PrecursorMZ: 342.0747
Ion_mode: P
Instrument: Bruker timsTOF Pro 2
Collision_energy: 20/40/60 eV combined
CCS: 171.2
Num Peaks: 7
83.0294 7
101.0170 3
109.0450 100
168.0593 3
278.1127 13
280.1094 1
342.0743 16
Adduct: [M+H]+
Formula: C14H16FN3O2S2
Smiles: O=S(=O)(Cc1ccc(F)cc1)N1CCN(c2nccs2)CC1
Name: 1-[(4-fluorophenyl)methanesulfonyl]-4-(1,3-thiazol-2-yl)piperazine
